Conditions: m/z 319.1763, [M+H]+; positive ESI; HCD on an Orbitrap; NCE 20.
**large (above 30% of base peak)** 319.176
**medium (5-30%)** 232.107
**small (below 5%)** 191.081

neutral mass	318.1692
precursor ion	C16H23N4O3+
fragments	232.107 C12H14N3O2+
formula	C16H22N4O3
rdbe	8
groups	alcohol; methoxy; tertiary amine; benzene ring; piperazine; pyrimidine
smiles	COc1cc2ncnc(N3CCN(CCO)CC3)c2cc1OC
